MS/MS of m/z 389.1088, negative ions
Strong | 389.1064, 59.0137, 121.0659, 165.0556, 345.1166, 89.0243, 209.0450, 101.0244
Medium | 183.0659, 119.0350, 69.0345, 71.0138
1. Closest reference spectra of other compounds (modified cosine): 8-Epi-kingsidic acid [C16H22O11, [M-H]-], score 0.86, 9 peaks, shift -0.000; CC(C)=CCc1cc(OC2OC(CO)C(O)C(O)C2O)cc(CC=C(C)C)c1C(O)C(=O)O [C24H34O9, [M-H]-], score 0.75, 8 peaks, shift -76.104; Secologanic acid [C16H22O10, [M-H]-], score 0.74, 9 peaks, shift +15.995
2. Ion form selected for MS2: [M-H]-
3. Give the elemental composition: C16H22O11
4. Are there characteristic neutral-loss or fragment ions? 59.0137 = acetate or sugar cross-ring ion
5. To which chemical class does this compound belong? Terpene glycosides
6. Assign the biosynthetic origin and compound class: Terpenoids > Monoterpenoids > Secoiridoid monoterpenoids
7. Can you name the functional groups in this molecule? carboxylic acid, alcohol, glycoside
8. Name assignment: Secologanoside
9. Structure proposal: C=CC1C(OC2OC(CO)C(O)C(O)C2O)OC=C(C(=O)O)C1CC(=O)O
10. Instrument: Orbitrap ID-X
11. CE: NCE 20
